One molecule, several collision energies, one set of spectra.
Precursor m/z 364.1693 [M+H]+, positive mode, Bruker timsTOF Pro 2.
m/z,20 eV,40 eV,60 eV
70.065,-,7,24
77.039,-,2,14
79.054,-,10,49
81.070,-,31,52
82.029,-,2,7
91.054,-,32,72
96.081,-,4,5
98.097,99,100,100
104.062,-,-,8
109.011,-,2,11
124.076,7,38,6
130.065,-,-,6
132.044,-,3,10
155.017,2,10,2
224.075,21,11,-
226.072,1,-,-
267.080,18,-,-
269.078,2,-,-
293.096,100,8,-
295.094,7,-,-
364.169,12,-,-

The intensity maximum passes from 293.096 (C14H17N2O3S+) at low energy to 98.097 (C6H12N+) at high energy.
Question: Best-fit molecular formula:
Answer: C18H25N3O3S
Question: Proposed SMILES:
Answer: O=S(=O)(c1ccccc1CNC(=O)N1CCCC2CC21)N1CCCC1
